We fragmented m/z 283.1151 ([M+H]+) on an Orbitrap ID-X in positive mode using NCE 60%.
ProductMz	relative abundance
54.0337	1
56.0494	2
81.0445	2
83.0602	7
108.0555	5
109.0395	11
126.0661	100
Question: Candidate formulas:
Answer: C10H14N6O4 (+0.6 ppm), C11H10N10 (-4.1 ppm), C13H18F4S (+4.6 ppm); 12 CHNOPSFCl formulas within 5 ppm
Question: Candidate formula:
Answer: C10H14N6O4
Question: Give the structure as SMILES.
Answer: Cc1cn(C2OC(CO)C(N=[N+]=[N-])C2O)c(=O)nc1N
